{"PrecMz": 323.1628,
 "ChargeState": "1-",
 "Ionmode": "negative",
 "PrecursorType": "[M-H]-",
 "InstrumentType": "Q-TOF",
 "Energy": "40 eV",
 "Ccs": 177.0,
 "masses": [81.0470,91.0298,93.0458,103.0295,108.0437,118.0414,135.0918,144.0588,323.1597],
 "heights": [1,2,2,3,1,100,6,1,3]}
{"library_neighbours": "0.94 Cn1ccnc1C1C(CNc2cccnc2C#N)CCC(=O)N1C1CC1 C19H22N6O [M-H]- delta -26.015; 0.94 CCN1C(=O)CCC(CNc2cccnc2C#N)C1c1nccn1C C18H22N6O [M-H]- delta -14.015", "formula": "C17H20N6O", "smiles": "CN1C(=O)CCC(CNc2cnccc2C#N)C1c1nccn1C"}
